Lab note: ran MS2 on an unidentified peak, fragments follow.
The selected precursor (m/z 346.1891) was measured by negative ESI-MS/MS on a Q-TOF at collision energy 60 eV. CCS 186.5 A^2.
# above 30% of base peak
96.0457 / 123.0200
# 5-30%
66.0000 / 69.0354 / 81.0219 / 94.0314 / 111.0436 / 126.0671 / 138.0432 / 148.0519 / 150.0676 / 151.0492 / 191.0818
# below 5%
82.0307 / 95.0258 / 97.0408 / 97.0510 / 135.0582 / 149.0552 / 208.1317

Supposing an [M-H]- ion, M works out to 346.1891 + 1.0073 = 347.1964 Da.
24 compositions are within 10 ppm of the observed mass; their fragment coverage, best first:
C17H25N5O3 +1.8 ppm, 100%
C11H26N9O2P +4.8 ppm, 100%
C12H23F2N9O -8.6 ppm, 100%
C15H24F3N5O +8.9 ppm, 100%
C14H26FN5O4 -1.5 ppm, 97%
Result: C17H25N5O3 (+1.8 ppm, RDBE 8). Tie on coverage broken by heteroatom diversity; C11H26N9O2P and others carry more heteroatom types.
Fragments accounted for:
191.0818 C10H11N2O2-, loss of C7H13N3O
150.0676 C7H8N3O-, loss of C10H16N2O2
148.0519 C7H6N3O-, loss of C10H18N2O2
123.0200 C5H3N2O2-, loss of C12H21N3O
96.0457 C5H6NO-, loss of C12H18N4O2
94.0314 C5H4NO-, loss of C12H20N4O2
69.0354 C4H5O-, loss of C13H19N5O2
Proposed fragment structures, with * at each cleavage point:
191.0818 *CCCC(*)NC(=O)c1c(C)noc1C
150.0676 *CC(*)Cc1nn(C)c(=O)n1C
96.0457 *c1c(C)noc1C
94.0314 *c1c(C)noc1C
Our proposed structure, Cc1noc(C)c1C(=O)NC1CCCCC1Cc1nn(C)c(=O)n1C, matches the formula C17H25N5O3.
